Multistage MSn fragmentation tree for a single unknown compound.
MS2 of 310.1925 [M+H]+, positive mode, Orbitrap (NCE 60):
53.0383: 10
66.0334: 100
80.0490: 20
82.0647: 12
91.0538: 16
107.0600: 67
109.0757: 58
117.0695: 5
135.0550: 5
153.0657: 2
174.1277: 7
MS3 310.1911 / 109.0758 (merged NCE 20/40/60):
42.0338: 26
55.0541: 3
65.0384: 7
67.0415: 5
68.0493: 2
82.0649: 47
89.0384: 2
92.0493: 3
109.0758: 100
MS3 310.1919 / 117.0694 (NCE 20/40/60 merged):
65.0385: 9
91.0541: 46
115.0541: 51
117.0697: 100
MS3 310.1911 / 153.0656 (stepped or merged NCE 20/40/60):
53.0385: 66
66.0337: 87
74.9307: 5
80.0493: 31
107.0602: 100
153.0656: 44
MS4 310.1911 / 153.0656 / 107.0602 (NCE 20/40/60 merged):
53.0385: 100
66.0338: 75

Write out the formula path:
C19H24N3O+, minus C13H15NO gives C6H9N2+
C19H24N3O+, minus C10H15N3O gives C9H9+
Q: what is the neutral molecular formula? C19H23N3O. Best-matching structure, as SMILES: Cc1ncnc(C(=O)N2CCC(Cc3ccccc3)CC2)c1C.
